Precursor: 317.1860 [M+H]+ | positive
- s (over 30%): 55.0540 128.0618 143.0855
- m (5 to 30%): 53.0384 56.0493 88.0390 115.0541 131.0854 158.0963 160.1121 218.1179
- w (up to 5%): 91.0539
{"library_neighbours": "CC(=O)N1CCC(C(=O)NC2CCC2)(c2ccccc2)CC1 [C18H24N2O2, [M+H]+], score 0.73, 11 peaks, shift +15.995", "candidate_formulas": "C18H24N2O3 (+0.1 ppm), C10H26ClFN6O2 (-0.8 ppm), C13H27F3N2OS (-2.8 ppm); 14 CHNOPSFCl formulas within 5 ppm", "formula": "C18H24N2O3", "smiles": "C1CN(C(=O)COCC2CC2)CCC1(C(N)=O)c1ccccc1", "instrument": "Orbitrap ID-X", "collision_energy": "NCE 60%"}
